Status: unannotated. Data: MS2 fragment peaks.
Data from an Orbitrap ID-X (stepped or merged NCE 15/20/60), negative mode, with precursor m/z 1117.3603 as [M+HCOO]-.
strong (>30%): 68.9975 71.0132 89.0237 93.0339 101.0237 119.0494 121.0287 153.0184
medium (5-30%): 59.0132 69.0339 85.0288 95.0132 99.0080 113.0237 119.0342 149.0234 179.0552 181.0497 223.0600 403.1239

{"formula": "C48H64O27", "smiles": "CC=C1C(OC2OC(CO)C(O)C(O)C2O)OC=C(C(=O)OC)C1CC(=O)OCC1OC(OCCc2ccc(O)cc2)C(OC(=O)CC2C(C(=O)OC)=COC(OC3OC(CO)C(O)C(O)C3O)C2=CC)C(O)C1O", "name": "Oleonuezhenide", "reported_from": "Ligustrum lucidum, Ligustrum japonicum, among others"}
